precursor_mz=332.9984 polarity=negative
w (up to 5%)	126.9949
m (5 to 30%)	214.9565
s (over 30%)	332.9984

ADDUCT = [M-H]-
CANDIDATE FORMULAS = C16H4FN4O2P (+0.3 ppm), C8H15ClN2O6S2 (-1.0 ppm), C16H11ClO4S (-2.9 ppm); 57 CHNOPSFCl formulas within 5 ppm
FORMULA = C16H11ClO4S
PRECURSOR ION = C16H10ClO4S-
FRAGMENTS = 214.9565 C8H4ClO3S-
SMILES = O=C(CS(=O)(=O)c1ccc(Cl)cc1)c1cc2ccccc2o1
NAME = 1-(1-benzofuran-2-yl)-2-[(4-chlorophenyl)sulfonyl]ethanone
INSTRUMENT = Orbitrap ID-X
COLLISION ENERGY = NCE 20%
